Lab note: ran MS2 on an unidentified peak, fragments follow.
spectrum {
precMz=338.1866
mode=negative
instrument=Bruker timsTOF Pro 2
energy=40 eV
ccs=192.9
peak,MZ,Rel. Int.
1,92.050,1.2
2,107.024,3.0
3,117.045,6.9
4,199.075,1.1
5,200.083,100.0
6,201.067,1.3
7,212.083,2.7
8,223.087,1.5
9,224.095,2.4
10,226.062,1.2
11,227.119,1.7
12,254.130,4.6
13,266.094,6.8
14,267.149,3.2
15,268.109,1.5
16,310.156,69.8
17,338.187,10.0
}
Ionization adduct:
[M-H]-
Anyone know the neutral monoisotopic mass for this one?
339.1947
Report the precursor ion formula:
C20H24N3O2-
Which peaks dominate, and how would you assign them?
310.156 C18H20N3O2-, 266.094 C15H12N3O2-, 254.130 C15H16N3O-, 200.083 C11H10N3O-, 107.024 C5H3N2O-
Fragment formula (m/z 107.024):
C5H3N2O-
Which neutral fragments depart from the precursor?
C2H4 (ethylene) to 310.156
Formula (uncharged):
C20H25N3O2
Ring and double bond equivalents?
10
Substructures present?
amide, benzene ring, pyrimidine
Predicted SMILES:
C1CCC1(CC(C)C)C(=O)Nc1ccc(-c2nc(C)cc(=O)[nH]2)cc1
